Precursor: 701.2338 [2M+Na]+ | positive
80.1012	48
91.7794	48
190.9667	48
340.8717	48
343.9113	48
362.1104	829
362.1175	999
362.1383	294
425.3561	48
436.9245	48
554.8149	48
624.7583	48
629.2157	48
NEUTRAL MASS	339.1219
FORMULA	C18H17N3O4
INSTRUMENT	Bruker timsTOF Pro 2
COLLISION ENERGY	20 eV
CCS	258.3
